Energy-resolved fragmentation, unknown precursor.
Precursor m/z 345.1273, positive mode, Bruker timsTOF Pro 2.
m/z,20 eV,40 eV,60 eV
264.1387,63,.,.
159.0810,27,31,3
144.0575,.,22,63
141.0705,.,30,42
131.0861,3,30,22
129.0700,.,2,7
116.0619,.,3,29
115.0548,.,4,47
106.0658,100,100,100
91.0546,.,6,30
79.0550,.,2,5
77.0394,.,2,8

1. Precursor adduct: [M+H]+
2. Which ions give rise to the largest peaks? 264.1387 C18H18NO+; 159.0810 C11H11O+; 144.0575 C10H8O+; 141.0705 C11H9+; 131.0861 C10H11+; 116.0619 C9H8+; 115.0548 C9H7+; 106.0658 C7H8N+
3. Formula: C18H20N2O3S
4. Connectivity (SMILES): Cc1cccc(C2CC2C(=O)Nc2ccc(CS(N)(=O)=O)cc2)c1
